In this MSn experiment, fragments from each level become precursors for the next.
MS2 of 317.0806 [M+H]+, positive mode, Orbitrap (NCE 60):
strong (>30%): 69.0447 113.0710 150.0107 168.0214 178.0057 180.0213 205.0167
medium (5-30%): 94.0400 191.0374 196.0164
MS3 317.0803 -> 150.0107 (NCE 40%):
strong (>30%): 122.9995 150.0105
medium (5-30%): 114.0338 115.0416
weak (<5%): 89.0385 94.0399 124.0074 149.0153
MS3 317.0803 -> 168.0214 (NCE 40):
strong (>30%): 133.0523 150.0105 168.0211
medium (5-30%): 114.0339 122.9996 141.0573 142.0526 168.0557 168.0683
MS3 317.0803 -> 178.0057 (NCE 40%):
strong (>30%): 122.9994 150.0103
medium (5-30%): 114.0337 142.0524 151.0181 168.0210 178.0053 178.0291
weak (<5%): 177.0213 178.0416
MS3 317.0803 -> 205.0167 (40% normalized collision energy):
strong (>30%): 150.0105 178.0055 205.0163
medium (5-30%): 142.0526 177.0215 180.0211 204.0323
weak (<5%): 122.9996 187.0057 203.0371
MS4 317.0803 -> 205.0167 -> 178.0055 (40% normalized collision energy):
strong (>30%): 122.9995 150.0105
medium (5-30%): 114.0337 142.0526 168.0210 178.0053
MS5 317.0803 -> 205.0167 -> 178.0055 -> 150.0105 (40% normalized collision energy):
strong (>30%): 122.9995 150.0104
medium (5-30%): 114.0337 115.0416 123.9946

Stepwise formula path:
C15H14ClN4O2+ -(C5H8N2O)-> C10H6ClN2O+ -(CHN)-> C9H5ClNO+ -(CO)-> C8H5ClN+
1. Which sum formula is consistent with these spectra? C15H13ClN4O2
2. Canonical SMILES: c1cc2c(cc1Cl)C=Nc1c(ncnc1N1CCOCC1)O2
